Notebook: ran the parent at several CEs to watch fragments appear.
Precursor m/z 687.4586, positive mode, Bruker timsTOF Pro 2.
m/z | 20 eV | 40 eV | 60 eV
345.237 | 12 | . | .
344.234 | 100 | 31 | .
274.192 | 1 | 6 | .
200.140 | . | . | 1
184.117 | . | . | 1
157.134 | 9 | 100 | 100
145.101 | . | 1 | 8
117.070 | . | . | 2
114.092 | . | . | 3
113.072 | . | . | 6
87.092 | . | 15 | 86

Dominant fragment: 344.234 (C20H30N3O2+) at low energy, 157.134 (C8H17N2O+) at high energy.
Which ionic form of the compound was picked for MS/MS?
[2M+H]+
Which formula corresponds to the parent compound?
C20H29N3O2
Name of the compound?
N-(3-methyl-3-phenylcyclobutyl)-4-(2-methylpropanoyl)piperazine-1-carboxamide
Any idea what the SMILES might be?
CC(C)C(=O)N1CCN(C(=O)NC2CC(C)(c3ccccc3)C2)CC1
